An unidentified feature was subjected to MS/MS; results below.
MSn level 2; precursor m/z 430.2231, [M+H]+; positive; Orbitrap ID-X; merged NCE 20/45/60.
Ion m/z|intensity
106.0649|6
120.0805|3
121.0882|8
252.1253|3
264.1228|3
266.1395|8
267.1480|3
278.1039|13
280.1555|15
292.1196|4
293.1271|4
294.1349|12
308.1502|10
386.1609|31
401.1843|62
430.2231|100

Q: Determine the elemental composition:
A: C25H27N5O2
Q: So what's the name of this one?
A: N-{2-[4-(diethylamino)phenyl]-6-methyl-2H-benzotriazol-5-yl}-2-phenoxyacetamide
Q: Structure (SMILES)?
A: CCN(CC)c1ccc(-n2nc3cc(C)c(NC(=O)COc4ccccc4)cc3n2)cc1
